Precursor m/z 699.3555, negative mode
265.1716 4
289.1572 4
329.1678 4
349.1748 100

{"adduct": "[2M-H]-", "formula": "C16H25F3N2O3", "precursor_ion": "C32H49F6N4O6-", "groups": "carboxylic acid; amide; tertiary amine; pyrrolidine; trifluoromethyl", "smiles": "O=C(CN1CC(C(=O)O)C(C(F)(F)F)C1)NCCC1CCCCC1", "name": "(3S,4S)-1-{[(2-cyclohexylethyl)carbamoyl]methyl}-4-(trifluoromethyl)pyrrolidine-3-carboxylic acid", "instrument": "Bruker timsTOF Pro 2", "collision_energy": "40 eV", "ccs": "250.7"}
